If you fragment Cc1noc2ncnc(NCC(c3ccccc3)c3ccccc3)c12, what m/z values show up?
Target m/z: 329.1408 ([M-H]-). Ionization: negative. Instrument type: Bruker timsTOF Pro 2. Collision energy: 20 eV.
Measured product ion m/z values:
BEGIN PEAKS
'149.046','19'
'161.047','7'
'167.087','100'
'329.141','51'
END PEAKS
Collision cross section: 201.6
